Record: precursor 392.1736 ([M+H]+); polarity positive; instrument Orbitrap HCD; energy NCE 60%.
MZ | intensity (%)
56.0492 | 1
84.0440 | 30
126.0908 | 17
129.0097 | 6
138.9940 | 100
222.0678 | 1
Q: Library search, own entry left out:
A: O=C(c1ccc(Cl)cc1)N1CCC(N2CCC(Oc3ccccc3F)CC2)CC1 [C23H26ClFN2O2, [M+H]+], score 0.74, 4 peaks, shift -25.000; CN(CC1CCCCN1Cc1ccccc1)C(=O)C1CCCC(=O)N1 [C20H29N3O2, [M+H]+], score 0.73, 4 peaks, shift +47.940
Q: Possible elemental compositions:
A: C20H26ClN3O3 (+0.1 ppm), C15H27Cl2N7O (+2.3 ppm), C18H25N5O3S (-3.8 ppm); 47 CHNOPSFCl formulas within 5 ppm
Q: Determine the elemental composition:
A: C20H26ClN3O3
Q: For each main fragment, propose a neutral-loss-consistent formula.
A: 138.9940 C7H4ClO+, 126.0908 C7H12NO+, 84.0440 C4H6NO+
Q: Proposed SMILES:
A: CC(C)N1CC(NC(=O)C2CCCN(C(=O)c3ccc(Cl)cc3)C2)CC1=O
